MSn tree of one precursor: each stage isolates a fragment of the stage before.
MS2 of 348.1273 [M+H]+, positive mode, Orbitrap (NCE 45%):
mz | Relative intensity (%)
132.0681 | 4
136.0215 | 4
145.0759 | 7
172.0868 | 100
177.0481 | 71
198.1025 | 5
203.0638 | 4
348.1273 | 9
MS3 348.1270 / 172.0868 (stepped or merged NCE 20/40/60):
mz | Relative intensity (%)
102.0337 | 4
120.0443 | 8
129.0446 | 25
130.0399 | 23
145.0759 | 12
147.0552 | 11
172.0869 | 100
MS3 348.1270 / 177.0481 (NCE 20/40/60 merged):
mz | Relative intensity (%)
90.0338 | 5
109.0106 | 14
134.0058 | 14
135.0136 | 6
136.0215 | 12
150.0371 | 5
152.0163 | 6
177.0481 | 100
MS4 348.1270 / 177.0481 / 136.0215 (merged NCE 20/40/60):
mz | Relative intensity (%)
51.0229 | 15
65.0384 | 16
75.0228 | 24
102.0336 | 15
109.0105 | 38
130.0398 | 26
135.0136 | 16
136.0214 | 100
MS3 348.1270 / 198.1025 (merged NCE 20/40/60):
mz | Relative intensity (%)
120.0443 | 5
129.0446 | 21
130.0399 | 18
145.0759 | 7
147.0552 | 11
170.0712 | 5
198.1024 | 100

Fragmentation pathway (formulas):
C19H18N5S+, minus C9H8N2S gives C10H10N3+
C19H18N5S+, minus C10H9N3 gives C9H9N2S+, minus C2H3N gives C7H6NS+
C19H18N5S+, minus C7H6N2S gives C12H12N3+
1. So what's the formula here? C19H17N5S
2. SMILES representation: c1ccc2nc(N3CCN(c4nsc5ccccc45)CC3)cnc2c1
